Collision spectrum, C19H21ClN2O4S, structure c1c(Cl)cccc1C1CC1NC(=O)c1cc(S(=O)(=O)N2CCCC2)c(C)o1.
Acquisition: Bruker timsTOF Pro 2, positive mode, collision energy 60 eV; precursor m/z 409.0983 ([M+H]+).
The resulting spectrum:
| m/z | rel. int. | ion |
|---|---|---|
| 172.991 | 61 | C6H5O4S+ |
| 151.032 | 19 |  |
| 150.092 | 16 |  |
| 144.996 | 10 | C5H5O3S+ |
| 125.024 | 87 |  |
| 124.015 | 8 |  |
| 123.009 | 14 |  |
| 122.098 | 7 | C8H12N+ |
| 122.061 | 17 | C7H8NO+ |
| 116.063 | 100 | C9H8+ |
| 115.055 | 72 | C9H7+ |
| 109.029 | 42 | C6H5O2+ |
| 108.082 | 40 | C7H10N+ |
| 108.021 | 7 |  |
| 97.029 | 17 |  |
| 81.033 | 11 | C5H5O+ |
| 79.018 | 5 | C5H3O+ |
| 70.066 | 76 | C4H8N+ |
| 68.998 | 5 |  |
CCS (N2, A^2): 207.6
